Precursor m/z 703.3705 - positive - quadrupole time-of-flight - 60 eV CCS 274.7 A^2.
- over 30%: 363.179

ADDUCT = [2M+Na]+
NEUTRAL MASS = 340.1899
FORMULA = C19H24N4O2
RDBE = 10
